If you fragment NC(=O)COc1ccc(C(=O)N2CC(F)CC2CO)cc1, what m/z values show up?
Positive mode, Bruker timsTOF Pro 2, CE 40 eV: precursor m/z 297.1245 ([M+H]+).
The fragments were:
93.034	3
120.045	6 (C7H6NO+)
121.029	100
178.050	11 (C9H8NO3+)
CCS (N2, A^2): 171.7
